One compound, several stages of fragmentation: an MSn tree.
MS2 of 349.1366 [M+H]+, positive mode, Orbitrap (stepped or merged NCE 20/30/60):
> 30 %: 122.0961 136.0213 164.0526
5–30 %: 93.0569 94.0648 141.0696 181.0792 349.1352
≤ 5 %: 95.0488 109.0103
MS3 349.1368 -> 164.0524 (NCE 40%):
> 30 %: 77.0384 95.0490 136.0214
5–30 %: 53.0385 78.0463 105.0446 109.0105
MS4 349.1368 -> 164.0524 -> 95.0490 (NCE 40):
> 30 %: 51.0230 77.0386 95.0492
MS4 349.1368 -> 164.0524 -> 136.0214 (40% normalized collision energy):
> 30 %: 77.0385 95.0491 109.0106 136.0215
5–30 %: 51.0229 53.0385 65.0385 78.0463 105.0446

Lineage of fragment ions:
C21H21N2OS+ -(C12H11NO)-> C9H10NS+ -(C2H4)-> C7H6NS+
{"formula": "C21H20N2OS", "smiles": "CCN(C(=S)NC(=O)Cc1cccc2ccccc12)c1ccccc1", "name": "N-ethyl-N'-(1-naphthylacetyl)-N-phenylthiourea"}
